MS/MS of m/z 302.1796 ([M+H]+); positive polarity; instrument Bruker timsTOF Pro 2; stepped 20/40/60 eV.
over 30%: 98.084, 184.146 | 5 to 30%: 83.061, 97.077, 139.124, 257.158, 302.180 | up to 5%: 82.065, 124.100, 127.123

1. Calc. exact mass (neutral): 301.1714
2. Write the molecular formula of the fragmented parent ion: C13H22F2N5O+
3. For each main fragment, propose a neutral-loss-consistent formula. 184.146 C9H18N3O+; 139.124 C8H15N2+; 98.084 C5H10N2+; 97.077 C5H9N2+; 83.061 C4H7N2+
4. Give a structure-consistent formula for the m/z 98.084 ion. C5H10N2+
5. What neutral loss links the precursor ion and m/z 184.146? C4H4F2N2
6. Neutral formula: C13H21F2N5O
7. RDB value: 5
8. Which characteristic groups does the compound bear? amide, tertiary amine, piperazine, imidazole
9. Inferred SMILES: CCC(C(N)=O)N1CCN(Cc2nccn2C(F)F)CC1
10. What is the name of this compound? 2-(4-{[1-(difluoromethyl)-1H-imidazol-2-yl]methyl}piperazin-1-yl)butanamide
